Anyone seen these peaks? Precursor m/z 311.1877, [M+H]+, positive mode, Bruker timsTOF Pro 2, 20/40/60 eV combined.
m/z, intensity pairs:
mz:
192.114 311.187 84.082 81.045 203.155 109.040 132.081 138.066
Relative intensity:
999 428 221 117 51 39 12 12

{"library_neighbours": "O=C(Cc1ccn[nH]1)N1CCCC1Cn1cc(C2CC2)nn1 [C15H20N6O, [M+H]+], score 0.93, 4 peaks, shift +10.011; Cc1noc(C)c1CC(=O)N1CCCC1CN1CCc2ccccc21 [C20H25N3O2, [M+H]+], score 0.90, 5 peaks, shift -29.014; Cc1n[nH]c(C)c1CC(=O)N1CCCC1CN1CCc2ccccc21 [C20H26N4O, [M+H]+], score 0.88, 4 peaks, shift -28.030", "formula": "C18H22N4O", "fragments": "192.114 C10H14N3O+; 84.082 C5H10N+; 81.045 C4H5N2+", "smiles": "O=C(Cc1ccn[nH]1)N1CCCC1CN1CCc2ccccc21", "name": "1-{2-[(2,3-dihydro-1H-indol-1-yl)methyl]pyrrolidin-1-yl}-2-(1H-pyrazol-5-yl)ethan-1-one"}
